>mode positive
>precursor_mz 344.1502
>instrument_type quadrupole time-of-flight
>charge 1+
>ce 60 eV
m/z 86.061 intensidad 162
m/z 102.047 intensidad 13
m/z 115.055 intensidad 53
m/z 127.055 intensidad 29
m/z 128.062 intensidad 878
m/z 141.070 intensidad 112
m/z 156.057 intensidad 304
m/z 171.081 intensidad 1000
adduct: [M+H]+
formula: C19H21NO5
smiles: COC(=O)C1CN(C(=O)Cc2cccc3ccc(OC)cc23)CCO1
name: methyl 4-[2-(7-methoxynaphthalen-1-yl)acetyl]morpholine-2-carboxylate
